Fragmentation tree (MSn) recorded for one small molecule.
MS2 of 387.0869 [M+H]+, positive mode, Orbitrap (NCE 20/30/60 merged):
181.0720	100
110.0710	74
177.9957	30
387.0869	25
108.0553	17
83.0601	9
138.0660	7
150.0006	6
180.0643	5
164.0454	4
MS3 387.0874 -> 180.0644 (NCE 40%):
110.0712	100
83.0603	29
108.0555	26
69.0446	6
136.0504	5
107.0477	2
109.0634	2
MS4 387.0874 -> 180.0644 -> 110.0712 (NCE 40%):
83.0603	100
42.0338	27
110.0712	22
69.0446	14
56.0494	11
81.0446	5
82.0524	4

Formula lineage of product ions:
C16H15N6O4S+ -(C9H7N2O2S)-> C7H8N4O2+ -(C2NO2)-> C5H8N3+
{"formula": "C16H14N6O4S", "smiles": "Cn1ccnc1C1(CNC(=O)c2cc3cc[nH]c(=O)c3s2)NC(=O)NC1=O"}
